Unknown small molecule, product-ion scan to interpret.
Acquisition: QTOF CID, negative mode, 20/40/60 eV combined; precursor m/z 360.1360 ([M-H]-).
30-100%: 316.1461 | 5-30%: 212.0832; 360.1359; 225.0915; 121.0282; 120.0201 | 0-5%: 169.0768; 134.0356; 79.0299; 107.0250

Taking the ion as [M-H]-, the neutral mass is 360.1360 + 1.0073 = 361.1433 Da.
Formula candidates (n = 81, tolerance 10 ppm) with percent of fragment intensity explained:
C18H20FN3O4 -1.4 ppm, 100%
C21H19N3O3 +1.8 ppm, 100%
C11H17F2N9O3 +2.9 ppm, 100%
C15H20N7O2P +4.6 ppm, 100%
Rather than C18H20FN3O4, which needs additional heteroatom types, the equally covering C21H19N3O3 is selected (+1.8 ppm, RDBE 14).
Subformula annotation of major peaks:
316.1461 C20H18N3O-, loss of carbon dioxide (CO2)
212.0832 C12H10N3O-, loss of C9H8O2
120.0201 C5H2N3O-, loss of C16H16O2
Answer: C21H19N3O3, c1cccc(CCN(Cc2ccccc2)C(=O)c2cnc(C(=O)O)cn2)c1
